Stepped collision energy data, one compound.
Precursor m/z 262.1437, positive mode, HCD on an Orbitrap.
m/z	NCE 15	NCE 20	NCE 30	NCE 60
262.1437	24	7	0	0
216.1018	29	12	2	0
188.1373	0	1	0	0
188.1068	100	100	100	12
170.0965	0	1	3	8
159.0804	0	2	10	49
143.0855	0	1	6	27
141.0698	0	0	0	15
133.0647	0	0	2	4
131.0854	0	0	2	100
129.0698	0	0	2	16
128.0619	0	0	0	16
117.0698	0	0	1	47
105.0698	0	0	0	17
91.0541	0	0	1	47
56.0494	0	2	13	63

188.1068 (C12H14NO+) rules the low-energy spectrum, and 131.0854 (C10H11+) rules the high-energy one.
Question: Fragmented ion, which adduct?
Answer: [M+H]+
Question: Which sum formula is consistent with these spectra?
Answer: C15H19NO3
Question: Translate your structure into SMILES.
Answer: CCOC(=O)CN1C(=O)CC(c2ccccc2)C1C
